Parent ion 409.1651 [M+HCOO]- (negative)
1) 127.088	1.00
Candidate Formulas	C11H24F4N6OS (+0.1 ppm), C18H25ClN4O2 (+0.8 ppm), C21H26F2OS (-0.9 ppm); 71 CHNOPSFCl formulas within 10 ppm
Formula	C18H25ClN4O2
Fragments	127.088 C6H11N2O-
Name	N-[2-({[1-(2-chlorophenyl)piperidin-3-yl]carbamoyl}amino)ethyl]cyclopropanecarboxamide
Smiles	O=C(NCCNC(=O)C1CC1)NC1CCCN(c2ccccc2Cl)C1
Instrument	Bruker timsTOF Pro 2
Collision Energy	40 eV
Ccs	205.3
